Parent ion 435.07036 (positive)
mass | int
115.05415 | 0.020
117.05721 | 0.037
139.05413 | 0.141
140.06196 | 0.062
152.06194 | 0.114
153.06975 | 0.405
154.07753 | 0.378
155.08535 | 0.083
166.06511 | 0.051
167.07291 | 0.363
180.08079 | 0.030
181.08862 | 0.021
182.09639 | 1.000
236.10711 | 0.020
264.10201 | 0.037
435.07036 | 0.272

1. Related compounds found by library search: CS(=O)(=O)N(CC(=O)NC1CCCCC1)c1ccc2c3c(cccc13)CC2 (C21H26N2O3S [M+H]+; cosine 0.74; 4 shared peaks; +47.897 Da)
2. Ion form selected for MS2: [M+H]+
3. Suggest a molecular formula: C23H19BrN2O2
4. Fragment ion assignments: 182.09639 C13H12N+, 167.07291 C12H9N+, 154.07753 C12H10+, 153.06975 C12H9+, 139.05413 C11H7+
5. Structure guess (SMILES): c1(NC(=O)C2CC(=O)N(c3ccc4c5c(cccc35)CC4)C2)ccccc1Br
6. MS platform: Orbitrap ID-X, MSn scans merged into one pseudo-MS2
7. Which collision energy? NCE 20/30/40/60 merged
